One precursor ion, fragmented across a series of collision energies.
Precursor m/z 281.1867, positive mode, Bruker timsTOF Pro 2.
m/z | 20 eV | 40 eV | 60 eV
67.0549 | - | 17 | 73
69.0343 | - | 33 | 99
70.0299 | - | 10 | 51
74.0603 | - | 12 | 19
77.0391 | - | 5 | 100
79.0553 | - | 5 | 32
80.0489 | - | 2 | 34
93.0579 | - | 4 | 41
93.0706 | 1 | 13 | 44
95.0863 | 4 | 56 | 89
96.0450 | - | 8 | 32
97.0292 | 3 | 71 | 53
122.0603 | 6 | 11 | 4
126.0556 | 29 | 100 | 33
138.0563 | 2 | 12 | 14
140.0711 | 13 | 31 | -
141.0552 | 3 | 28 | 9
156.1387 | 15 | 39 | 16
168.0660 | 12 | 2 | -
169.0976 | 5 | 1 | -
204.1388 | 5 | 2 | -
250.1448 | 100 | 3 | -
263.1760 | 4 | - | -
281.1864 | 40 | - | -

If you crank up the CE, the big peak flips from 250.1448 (C14H20NO3+) to 77.0391 (C6H5+).
ADDUCT	[M+H]+
FRAGMENTS	250.1448 C14H20NO3+; 168.0660 C8H10NO3+; 156.1387 C9H18NO+; 140.0711 C7H10NO2+; 138.0563 C7H8NO2+; 126.0556 C6H8NO2+; 122.0603 C7H8NO+; 97.0292 C5H5O2+
FORMULA	C15H24N2O3
SMILES	CNC(=O)C1(C(=O)N2CCOCC(C3CCC3)C2)CC1
